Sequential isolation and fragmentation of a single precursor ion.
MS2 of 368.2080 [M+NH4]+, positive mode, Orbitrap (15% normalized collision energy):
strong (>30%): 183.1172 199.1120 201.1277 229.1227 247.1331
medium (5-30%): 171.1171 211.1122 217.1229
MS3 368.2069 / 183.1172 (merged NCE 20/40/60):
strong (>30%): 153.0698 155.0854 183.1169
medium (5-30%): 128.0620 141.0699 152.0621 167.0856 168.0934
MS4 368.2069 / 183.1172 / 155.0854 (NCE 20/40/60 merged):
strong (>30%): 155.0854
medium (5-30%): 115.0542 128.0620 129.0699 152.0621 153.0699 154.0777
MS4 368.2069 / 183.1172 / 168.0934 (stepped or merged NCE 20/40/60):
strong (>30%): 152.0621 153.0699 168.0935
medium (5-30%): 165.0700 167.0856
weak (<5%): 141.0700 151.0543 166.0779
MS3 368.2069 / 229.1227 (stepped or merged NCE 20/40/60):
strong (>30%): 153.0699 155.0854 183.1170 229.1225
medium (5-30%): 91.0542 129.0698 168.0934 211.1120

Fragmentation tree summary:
C19H30NO6+, minus C5H15NO6 gives C14H15+, minus C2H4 gives C12H11+
C19H30NO6+, minus C5H15NO6 gives C14H15+, minus CH3 gives C13H12+
C19H30NO6+, minus C4H13NO4 gives C15H17O2+
Q: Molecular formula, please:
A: C19H26O6
Q: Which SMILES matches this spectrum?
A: C=C(C)C(=O)OC1CC(CO)CCCC(CO)=CC2OC(=O)C(=C)C21
Q: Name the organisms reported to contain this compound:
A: Sigesbeckia orientalis, Parkinsonia aculeata
